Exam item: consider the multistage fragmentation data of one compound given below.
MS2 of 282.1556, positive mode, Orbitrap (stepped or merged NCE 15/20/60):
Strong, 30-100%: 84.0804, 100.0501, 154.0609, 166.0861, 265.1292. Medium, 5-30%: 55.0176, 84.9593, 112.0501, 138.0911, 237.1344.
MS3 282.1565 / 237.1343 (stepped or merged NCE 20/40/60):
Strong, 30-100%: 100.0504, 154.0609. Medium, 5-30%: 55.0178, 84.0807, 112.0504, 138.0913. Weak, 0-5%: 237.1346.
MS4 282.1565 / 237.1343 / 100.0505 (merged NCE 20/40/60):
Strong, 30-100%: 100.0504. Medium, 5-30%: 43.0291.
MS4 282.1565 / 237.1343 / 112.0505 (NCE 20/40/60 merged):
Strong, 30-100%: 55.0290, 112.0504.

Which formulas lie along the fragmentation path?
C12H20N5O3+, minus CH3NO gives C11H17N4O2+, minus C8H11NO gives C3H6N3O+
C12H20N5O3+, minus CH3NO gives C11H17N4O2+, minus C7H11NO gives C4H6N3O+
Question: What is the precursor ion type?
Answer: [M+H]+
Question: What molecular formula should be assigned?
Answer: C12H19N5O3
Question: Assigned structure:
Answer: Cn1cnn(CCC(=O)N2CCCCC2C(N)=O)c1=O
